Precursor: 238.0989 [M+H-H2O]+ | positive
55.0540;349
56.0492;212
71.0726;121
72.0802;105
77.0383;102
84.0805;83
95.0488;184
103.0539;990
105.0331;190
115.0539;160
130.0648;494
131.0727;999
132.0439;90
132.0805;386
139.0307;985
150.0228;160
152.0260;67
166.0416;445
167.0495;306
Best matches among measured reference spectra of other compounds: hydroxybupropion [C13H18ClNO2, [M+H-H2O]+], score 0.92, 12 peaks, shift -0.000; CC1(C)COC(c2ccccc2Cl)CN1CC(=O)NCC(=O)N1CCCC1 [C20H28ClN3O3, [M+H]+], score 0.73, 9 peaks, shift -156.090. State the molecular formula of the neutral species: C13H18ClNO2. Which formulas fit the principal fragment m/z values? 166.0416 C9H9ClN+; 139.0307 C8H8Cl+; 132.0805 C9H10N+; 131.0727 C9H9N+; 130.0648 C9H8N+; 103.0539 C8H7+; 56.0492 C3H6N+; 55.0540 C4H7+. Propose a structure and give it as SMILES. CC1NC(C)(C)COC1(O)c1cccc(Cl)c1. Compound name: Radafaxine. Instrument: Orbitrap ID-X. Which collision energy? 60% (normalized).
